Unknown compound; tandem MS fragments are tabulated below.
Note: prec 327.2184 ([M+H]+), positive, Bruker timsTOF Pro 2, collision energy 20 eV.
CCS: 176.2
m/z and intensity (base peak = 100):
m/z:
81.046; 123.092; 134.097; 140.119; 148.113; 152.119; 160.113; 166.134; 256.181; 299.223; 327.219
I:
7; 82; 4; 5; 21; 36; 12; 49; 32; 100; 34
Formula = C19H26N4O
Smiles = CC(C)n1ccc(CN2CCCNC(=O)C2Cc2ccccc2)n1
